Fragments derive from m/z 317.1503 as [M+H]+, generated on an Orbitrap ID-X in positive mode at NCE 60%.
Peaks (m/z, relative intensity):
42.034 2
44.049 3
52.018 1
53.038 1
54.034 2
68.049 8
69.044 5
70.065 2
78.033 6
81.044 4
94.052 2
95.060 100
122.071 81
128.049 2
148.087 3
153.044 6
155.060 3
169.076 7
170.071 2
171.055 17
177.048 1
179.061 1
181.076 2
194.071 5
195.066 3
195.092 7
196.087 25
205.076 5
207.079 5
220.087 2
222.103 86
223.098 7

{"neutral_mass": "316.1436", "precursor_ion": "C18H17N6+", "fragments": "222.103 C14H12N3+, 196.087 C12H10N3+, 122.071 C6H8N3+", "formula": "C18H16N6", "smiles": "N#Cc1cc2ccccc2nc1N1CCN(c2ccncn2)CC1"}
